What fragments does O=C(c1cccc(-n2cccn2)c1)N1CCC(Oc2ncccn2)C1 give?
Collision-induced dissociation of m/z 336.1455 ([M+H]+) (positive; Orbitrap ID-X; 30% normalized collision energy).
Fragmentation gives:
high	171.055
mid	97.039, 240.114
